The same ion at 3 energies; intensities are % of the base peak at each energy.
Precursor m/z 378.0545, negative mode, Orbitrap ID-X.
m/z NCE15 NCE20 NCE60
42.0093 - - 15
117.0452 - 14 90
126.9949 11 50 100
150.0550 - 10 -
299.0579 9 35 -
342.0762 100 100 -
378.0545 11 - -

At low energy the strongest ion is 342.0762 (C16H13ClN5O2-), but at high energy 126.9949 (C6H4ClO-) outgrows it.
1. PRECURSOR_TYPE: [M+Cl]-
2. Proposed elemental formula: C16H14ClN5O2
3. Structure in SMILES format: O=C(COc1ccc(Cl)cc1)NCc1nnnn1-c1ccccc1
